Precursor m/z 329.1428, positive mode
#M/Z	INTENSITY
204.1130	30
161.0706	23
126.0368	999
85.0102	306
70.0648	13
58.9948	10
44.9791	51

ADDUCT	[M+H]+
CANDIDATE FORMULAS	C17H20N4OS (-0.8 ppm), C15H22FN2O3P (+1.0 ppm), C10H17FN10S (+3.9 ppm); 22 CHNOPSFCl formulas within 5 ppm
FORMULA	C17H20N4OS
SMILES	C1CN(Cc2sc(C)nc2C)CCN1c1nc2ccccc2o1
NAME	2-{4-[(2,4-dimethyl-1,3-thiazol-5-yl)methyl]piperazin-1-yl}-1,3-benzoxazole
INSTRUMENT	Orbitrap ID-X
COLLISION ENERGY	NCE 60%
